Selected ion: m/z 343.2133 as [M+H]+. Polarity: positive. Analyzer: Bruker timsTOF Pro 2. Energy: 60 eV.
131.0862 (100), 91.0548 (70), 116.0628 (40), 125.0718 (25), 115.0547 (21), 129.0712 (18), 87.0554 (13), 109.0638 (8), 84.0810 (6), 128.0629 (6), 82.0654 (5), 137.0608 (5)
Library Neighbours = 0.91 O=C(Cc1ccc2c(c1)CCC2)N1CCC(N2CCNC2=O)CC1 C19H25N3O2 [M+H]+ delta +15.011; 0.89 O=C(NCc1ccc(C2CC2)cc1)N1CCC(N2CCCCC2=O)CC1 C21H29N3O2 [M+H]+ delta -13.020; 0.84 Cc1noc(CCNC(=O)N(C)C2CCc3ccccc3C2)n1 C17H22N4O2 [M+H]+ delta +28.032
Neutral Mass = 342.2056
Formula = C19H26N4O2
Fragments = 131.0862 C10H11+; 116.0628 C9H8+; 91.0548 C7H7+
Diagnostic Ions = 91.0548 = benzyl/tropylium, 84.0810 = tetrahydropyridinium (piperidine type)
Smiles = O=C(NCc1ccc2c(c1)CCC2)N1CCC(N2CCNC2=O)CC1
